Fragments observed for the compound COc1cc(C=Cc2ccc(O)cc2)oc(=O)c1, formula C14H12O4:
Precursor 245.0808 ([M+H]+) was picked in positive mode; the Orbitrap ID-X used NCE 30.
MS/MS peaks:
123.0439:5 124.0516:8 147.0438:100 157.0646:29 167.0489:6 171.0438:9 171.0804:6 184.0517:14 185.0595:26 189.0908:10 195.0438:21 199.0750:17 202.0622:21 213.0546:9 217.0858:65 245.0806:60
